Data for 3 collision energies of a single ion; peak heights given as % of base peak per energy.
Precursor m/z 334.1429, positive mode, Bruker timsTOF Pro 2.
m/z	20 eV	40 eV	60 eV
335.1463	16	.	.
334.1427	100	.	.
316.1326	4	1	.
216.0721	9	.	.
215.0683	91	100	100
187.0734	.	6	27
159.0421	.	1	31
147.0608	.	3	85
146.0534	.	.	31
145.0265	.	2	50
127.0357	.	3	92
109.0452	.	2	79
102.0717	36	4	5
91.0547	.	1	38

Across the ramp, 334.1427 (C16H20F4NO2+) is the base peak at the low end and 215.0683 (C11H10F3O+) at the high end.
- So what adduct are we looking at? [M+H]+
- What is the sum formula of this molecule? C16H19F4NO2
- Connectivity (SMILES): CC(C)(c1ccc(C(=O)N2CC(F)CC2CO)cc1)C(F)(F)F
